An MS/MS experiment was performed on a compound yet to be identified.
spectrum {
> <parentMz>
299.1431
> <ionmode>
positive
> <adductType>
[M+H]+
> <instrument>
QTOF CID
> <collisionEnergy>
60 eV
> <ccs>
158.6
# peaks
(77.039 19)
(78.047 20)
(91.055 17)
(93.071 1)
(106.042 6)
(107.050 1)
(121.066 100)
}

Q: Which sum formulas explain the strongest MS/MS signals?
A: 121.066 C8H9O+, 106.042 C7H6O+, 91.055 C7H7+, 78.047 C6H6+, 77.039 C6H5+
Q: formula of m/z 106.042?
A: C7H6O+
Q: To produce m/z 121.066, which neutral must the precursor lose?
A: C6H14N2O2S
Q: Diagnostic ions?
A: 121.066 = methoxybenzyl; 91.055 = benzyl/tropylium; 77.039 = phenyl
Q: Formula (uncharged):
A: C14H22N2O3S
Q: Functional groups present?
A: methoxy; sulfonamide; benzene ring; piperidine
Q: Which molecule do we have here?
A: N-[(4-methoxyphenyl)methyl]-2-methylpiperidine-1-sulfonamide
Q: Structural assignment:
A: COc1ccc(CNS(=O)(=O)N2CCCCC2C)cc1
